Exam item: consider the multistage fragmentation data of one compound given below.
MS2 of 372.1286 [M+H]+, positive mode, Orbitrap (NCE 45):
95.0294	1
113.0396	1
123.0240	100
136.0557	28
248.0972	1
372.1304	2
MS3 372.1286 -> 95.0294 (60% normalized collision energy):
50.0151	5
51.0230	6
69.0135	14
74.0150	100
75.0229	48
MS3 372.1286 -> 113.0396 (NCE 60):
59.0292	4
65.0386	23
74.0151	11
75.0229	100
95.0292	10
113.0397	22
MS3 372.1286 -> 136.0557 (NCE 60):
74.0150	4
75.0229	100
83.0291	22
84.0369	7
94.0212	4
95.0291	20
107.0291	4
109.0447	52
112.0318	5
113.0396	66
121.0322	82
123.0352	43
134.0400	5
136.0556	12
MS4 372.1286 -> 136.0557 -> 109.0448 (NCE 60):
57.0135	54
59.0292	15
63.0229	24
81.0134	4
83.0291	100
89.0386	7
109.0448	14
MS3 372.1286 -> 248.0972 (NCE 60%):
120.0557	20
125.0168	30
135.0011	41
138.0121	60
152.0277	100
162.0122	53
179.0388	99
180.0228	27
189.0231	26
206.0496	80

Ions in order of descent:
C18H19FN5OS+ -(C12H15N5OS)-> C6H4F+
C18H19FN5OS+ -(C10H12N4OS)-> C8H7FN+ -(CHN)-> C7H6F+
{"formula": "C18H18FN5OS", "class": "Benzene and substituted derivatives / Benzoic acids and derivatives", "smiles": "CC(C)Nc1cc(-c2csc(N(C)C(=O)c3ccc(F)cc3)n2)ncn1", "name": "FITM"}
